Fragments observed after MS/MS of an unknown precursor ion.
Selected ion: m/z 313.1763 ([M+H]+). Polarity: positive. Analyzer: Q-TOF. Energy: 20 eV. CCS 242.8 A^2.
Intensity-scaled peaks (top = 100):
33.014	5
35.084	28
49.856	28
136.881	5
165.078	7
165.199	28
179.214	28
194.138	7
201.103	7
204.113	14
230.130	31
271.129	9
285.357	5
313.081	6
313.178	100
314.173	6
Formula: C16H20N6O
Smiles: c1cncc(C2C(NCc3cnnn3C)CC(=O)N2C2CC2)c1
